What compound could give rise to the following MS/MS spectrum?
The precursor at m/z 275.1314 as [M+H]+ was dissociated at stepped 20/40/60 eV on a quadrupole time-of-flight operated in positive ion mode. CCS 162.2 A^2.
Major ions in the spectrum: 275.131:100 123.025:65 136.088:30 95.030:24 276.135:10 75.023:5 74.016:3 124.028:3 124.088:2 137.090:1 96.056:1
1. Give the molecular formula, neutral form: C14H15FN4O
2. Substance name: N-[(4-cyclopropyl-5-methyl-4H-1,2,4-triazol-3-yl)methyl]-2-fluorobenzamide
3. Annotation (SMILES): Cc1nnc(CNC(=O)c2ccccc2F)n1C1CC1
